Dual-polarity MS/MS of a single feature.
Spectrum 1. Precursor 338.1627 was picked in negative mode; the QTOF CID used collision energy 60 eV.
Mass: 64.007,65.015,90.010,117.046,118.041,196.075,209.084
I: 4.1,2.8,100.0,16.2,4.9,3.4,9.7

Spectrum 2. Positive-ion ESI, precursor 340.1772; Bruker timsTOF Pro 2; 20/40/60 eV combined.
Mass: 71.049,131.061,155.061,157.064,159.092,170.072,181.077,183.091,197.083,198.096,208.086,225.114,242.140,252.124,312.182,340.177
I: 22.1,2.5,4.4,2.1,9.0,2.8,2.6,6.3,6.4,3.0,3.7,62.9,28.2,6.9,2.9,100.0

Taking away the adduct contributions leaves 339.1700 from 338.1627 as [M-H]-; 339.1699 from 340.1772 as [M+H]+.
{"formula": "C18H21N5O2", "fragments": "from the [M+H]+ precursor, 252.124 C14H14N5+; 242.140 C13H16N5+; 225.114 C13H13N4+; 197.083 C11H9N4+; 71.049 C4H7O+", "smiles": "N#Cc1c(CCCNC(=O)C2CCCO2)nn(-c2ccccc2)c1N"}
